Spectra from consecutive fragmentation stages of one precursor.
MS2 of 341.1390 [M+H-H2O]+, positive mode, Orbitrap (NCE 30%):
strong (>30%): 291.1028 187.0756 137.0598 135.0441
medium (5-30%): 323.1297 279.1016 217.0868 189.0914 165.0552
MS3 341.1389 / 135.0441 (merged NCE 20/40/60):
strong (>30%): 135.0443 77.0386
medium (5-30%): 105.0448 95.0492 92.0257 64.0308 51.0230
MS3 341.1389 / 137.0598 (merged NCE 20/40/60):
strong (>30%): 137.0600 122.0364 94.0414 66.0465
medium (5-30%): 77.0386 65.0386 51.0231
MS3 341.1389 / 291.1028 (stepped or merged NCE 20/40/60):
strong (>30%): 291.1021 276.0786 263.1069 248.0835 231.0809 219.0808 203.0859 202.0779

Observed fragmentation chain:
C20H21O5+, minus C12H14O3 gives C8H7O2+
C20H21O5+, minus C12H12O3 gives C8H9O2+
C20H21O5+, minus CH6O2 gives C19H15O3+
formula: C20H22O6
name: Deoxypumilin
smiles: C=C1C(=O)OC2C3C(C)=CC(=O)C3=C(C)C(OC(=O)C(C)=CC)C(O)C12
reported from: Blainvillea acmella
